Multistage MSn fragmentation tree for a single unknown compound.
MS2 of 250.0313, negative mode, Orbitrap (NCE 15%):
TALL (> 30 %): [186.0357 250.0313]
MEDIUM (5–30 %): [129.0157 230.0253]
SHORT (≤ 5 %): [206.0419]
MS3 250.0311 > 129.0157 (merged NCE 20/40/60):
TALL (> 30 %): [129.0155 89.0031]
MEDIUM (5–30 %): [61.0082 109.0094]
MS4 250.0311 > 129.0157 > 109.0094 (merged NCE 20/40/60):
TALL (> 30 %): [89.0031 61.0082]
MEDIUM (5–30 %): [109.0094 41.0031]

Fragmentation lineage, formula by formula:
C12H6F2NO3- -(C6H3NO2)-> C6H3F2O- -(FH)-> C6H2FO-
Ion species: [M-H]-. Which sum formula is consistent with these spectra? C12H7F2NO3. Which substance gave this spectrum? 2-(2,4-difluorophenoxy)pyridine-4-carboxylic acid. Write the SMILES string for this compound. O=C(O)c1ccnc(Oc2ccc(F)cc2F)c1.
